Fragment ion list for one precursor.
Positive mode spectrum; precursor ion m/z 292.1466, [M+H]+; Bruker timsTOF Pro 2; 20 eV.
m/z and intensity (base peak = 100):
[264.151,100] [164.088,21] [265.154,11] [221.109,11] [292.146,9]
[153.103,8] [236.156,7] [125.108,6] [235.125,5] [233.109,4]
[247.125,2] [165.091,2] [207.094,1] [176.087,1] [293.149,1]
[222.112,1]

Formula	C15H18FN3O2
Smiles	O=C1CN(C2CCCN(c3ccccc3F)C2=O)CCN1
Name	4-[1-(2-fluorophenyl)-2-oxopiperidin-3-yl]piperazin-2-one
